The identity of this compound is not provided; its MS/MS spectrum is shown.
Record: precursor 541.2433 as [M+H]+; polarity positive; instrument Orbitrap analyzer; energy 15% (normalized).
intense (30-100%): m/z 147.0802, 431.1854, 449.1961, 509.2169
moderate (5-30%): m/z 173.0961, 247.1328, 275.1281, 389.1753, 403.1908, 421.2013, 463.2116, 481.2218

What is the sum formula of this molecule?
C30H36O9
Which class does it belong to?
Prenol lipids / Triterpenoids
2D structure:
COC(=O)CC1C2(C)C3=C(C)C(c4ccoc4)CC3OC2C(OC(C)=O)C2C(C)(C(=O)OC)C=CC(=O)C21C
Known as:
Nimbin
